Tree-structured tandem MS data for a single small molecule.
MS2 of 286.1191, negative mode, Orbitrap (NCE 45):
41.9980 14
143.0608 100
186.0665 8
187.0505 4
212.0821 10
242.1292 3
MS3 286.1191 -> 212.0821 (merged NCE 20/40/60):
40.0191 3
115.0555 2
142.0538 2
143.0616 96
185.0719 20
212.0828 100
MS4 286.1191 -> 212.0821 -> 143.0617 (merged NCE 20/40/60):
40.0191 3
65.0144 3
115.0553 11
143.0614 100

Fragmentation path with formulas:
C15H16N3O3- -(C3H6O2)-> C12H10N3O- -(C3H3NO)-> C9H7N2-
Q: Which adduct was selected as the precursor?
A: [M-H]-
Q: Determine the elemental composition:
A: C15H17N3O3
Q: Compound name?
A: 5-(4-(1h-pyrazol-5-yl)benzamido)pentanoic acid
Q: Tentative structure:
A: O=C(O)CCCCNC(=O)c1ccc(-c2ccn[nH]2)cc1
